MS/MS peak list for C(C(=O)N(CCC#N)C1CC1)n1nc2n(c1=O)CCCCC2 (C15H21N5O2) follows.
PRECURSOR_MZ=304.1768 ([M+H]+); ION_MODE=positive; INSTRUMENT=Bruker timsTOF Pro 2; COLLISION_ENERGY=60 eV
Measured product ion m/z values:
96.081:100; 166.098:39; 69.070:16; 79.054:9; 81.057:5; 77.039:5; 94.065:5; 80.050:2
CCS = 166.5
